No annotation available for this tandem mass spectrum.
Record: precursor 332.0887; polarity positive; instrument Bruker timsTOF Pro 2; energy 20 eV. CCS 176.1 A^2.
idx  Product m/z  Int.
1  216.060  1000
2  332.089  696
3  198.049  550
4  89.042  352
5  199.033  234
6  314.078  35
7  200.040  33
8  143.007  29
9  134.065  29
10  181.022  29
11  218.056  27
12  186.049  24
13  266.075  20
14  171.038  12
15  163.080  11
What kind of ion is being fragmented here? [M+H]+
Neutral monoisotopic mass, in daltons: 331.0809
Report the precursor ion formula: C15H20ClFNO2S+
For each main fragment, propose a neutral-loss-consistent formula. 216.060 C10H12ClFNO+; 198.049 C10H10ClFN+; 89.042 C4H9S+
Fragment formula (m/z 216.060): C10H12ClFNO+
Neutral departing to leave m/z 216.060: C5H8OS
What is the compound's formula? C15H19ClFNO2S
RDBE: 6
Contained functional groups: amide, thioether, benzene ring, aryl fluoride, aryl chloride
Q: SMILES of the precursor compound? CCC(SC)C(=O)NC1CCOC1c1ccc(Cl)c(F)c1
